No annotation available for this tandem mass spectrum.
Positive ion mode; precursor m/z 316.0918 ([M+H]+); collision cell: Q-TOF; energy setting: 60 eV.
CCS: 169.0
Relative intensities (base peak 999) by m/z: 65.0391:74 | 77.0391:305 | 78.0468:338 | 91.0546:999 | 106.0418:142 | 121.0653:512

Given [M+H]+, one obtains M = 316.0918 - 1.0073 = 315.0845 Da.
Against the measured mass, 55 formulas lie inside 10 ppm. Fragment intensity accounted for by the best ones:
C16H14FN3OS +1.1 ppm, 100%
C15H13N3O5 -3.2 ppm, 100%
C11H9F4N7 -3.3 ppm, 100%
Both C16H14FN3OS and C15H13N3O5 account for the product ions equally. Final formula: C16H14FN3OS (+1.1 ppm, RDBE 11).
Main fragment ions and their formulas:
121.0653 C8H9O+, loss of C8H6FN3S
91.0546 C7H7+, loss of C9H8FN3OS; benzyl/tropylium
77.0391 C6H5+, loss of C10H10FN3OS; phenyl
65.0391 C5H5+, loss of C11H10FN3OS
Candidate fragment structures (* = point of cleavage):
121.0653 *Cc1cccc(OC)c1
91.0546 *Cc1cccc(*)c1
With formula C16H14FN3OS, the structure that explains the spectrum is COc1cccc(CSc2nnc(-c3ccccc3F)[nH]2)c1.
